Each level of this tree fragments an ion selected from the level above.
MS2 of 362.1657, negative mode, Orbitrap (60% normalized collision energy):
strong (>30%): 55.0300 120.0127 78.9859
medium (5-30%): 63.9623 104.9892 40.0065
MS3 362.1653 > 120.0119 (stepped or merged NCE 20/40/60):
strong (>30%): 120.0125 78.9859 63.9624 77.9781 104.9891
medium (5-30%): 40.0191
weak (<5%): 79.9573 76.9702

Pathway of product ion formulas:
C17H24N5O2S- -(C14H18N4)-> C3H6NO2S-
adduct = [M-H]-
formula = C17H25N5O2S
smiles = c1cc(C2CCN(c3nnc(C(C)NS(C)(=O)=O)n3C)C2)ccc1C
name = N-(1-{4-methyl-5-[3-(4-methylphenyl)pyrrolidin-1-yl]-4H-1,2,4-triazol-3-yl}ethyl)methanesulfonamide
